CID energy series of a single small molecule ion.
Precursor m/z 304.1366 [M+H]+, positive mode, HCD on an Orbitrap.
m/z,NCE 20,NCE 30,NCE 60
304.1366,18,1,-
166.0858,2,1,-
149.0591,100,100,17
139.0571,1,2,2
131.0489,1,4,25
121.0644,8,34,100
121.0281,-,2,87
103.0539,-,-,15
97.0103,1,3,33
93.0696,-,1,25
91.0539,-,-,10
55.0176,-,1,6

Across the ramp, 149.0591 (C9H9O2+) is the base peak at the low end and 121.0644 (C8H9O+) at the high end.
Fragments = 149.0591 C9H9O2+; 131.0489 C9H7O+; 121.0644 C8H9O+; 121.0281 C7H5O2+; 103.0539 C8H7+; 93.0696 C7H9+; 91.0539 C7H7+
Formula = C17H21NO2S
Smiles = CCOc1ccccc1C(=O)NCC(C)(C)c1ccsc1
